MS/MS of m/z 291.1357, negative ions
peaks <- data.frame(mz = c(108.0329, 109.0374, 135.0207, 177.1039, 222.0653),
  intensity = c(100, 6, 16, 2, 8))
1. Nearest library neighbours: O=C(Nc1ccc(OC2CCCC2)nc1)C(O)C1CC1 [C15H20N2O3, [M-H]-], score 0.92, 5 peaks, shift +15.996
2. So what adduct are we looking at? [M-H]-
3. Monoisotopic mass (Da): 292.1423
4. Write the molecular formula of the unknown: C15H20N2O4
5. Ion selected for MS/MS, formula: C15H19N2O4-
6. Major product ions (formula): 222.0653 C10H10N2O4-; 135.0207 C6H3N2O2-; 108.0329 C5H4N2O-
7. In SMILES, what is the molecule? O=C(Nc1ccc(OC2CCCC2)nc1)C1(O)CCOC1
8. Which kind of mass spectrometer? Bruker timsTOF Pro 2
9. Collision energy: 40 eV
10. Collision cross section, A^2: 178.6
